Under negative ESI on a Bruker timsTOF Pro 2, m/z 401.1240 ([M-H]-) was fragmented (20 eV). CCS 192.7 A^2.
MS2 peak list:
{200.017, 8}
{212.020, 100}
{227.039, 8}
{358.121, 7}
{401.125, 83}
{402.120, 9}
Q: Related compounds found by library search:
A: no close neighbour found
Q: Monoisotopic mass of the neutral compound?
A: 402.1304
Q: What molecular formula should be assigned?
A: C20H17F3N4O2
Q: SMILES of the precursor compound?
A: NC(=O)C1(c2ccccc2)CCN(Cc2nc(-c3cc(F)c(F)c(F)c3)no2)C1
